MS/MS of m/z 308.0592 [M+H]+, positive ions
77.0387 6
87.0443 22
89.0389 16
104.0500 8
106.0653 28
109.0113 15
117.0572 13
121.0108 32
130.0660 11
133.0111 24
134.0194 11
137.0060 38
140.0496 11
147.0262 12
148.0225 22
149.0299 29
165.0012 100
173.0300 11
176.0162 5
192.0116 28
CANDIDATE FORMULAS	C14H13NO5S (+1.6 ppm), C7H10F5N5OS (-2.3 ppm), C12H10FN5O2S (-6.5 ppm), C8H18ClNO7S (+8.7 ppm), C18H13NS2 (+9.7 ppm); 62 CHNOPSFCl formulas within 10 ppm
FORMULA	C14H13NO5S
FRAGMENTS	192.0116 C9H6NO2S+, 173.0300 C10H7NS+, 149.0299 C8H7NS+, 148.0225 C8H6NS+, 134.0194 C8H6S+, 133.0111 C8H5S+, 87.0443 C4H7O2+, 77.0387 C6H5+
GROUPS	carboxylic acid, amide, benzene ring, thiophene
SMILES	O=C(O)c1cc2cc(NC(=O)C3COCCO3)ccc2s1
INSTRUMENT	Bruker timsTOF Pro 2
COLLISION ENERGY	60 eV
CCS	172.0
